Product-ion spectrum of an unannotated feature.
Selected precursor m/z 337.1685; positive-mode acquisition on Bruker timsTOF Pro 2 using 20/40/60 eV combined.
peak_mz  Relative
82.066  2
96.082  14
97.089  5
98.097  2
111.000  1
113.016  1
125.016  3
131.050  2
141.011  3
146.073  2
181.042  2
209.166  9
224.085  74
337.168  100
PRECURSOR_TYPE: [M+H]+. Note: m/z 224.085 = C12H15ClNO+. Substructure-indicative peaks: 125.016 = chlorobenzyl. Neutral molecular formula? C18H25ClN2O2. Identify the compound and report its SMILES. O=C(CN1CCC(Oc2ccccc2Cl)CC1)NCC1CCC1. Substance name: 2-[4-(2-chlorophenoxy)piperidin-1-yl]-N-(cyclobutylmethyl)acetamide.
